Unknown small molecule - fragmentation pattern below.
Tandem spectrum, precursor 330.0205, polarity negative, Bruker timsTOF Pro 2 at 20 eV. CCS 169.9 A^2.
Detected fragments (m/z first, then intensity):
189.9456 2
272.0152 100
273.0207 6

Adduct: [M-H]-
Formula: C13H14ClNO5S
Smiles: CC#CCN(C)S(=O)(=O)c1ccc(OCC(=O)O)c(Cl)c1
